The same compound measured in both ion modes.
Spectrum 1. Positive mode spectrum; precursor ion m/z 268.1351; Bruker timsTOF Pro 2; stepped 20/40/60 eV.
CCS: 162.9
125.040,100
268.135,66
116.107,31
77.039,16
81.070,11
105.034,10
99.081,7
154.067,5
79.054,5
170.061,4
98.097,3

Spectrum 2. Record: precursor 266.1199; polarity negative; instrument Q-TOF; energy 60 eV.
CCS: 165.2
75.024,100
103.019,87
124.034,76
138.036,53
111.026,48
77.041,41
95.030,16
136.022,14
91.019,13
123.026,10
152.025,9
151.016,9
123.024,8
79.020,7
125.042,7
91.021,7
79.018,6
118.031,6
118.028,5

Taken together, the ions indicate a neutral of 267.1278 from 268.1351 as [M+H]+, 267.1272 from 266.1199 as [M-H]-.
- Elemental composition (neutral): C14H18FNO3
- Dominant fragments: from the [M+H]+ precursor, 125.040 C7H6FO+, 116.107 C6H14NO+, 105.034 C7H5O+, 81.070 C6H9+, 77.039 C6H5+
- Predicted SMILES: O=C(Cc1ccc(O)c(F)c1)NCC1CCCOC1
